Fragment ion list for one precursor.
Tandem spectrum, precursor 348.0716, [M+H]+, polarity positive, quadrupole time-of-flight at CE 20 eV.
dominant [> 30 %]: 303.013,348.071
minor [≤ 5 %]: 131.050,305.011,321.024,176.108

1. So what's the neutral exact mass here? 347.0633
2. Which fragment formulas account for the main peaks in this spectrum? 303.013 C14H12BrN2O+; 131.050 C9H7O+
3. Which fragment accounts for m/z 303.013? C14H12BrN2O+
4. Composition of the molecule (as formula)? C16H18BrN3O
5. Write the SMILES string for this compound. CN(C)C(=O)c1cccc(CCNc2ncccc2Br)c1
